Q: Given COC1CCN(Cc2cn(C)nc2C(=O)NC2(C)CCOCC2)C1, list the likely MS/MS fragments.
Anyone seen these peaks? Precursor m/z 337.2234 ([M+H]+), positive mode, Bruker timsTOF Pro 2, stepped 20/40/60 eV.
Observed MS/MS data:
- Abundant [30-100%]: 138.0668 [C6H8N3O+] 337.2249 [C17H29N4O3+]
- Less abundant [5-30%]: 95.0609 [C5H7N2+] 110.0717 [C5H8N3+]
- Low abundance [0-5%]: 123.0557 [C6H7N2O+] 236.1398 [C12H18N3O2+] 239.1509 [C11H19N4O2+]
CCS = 185.4
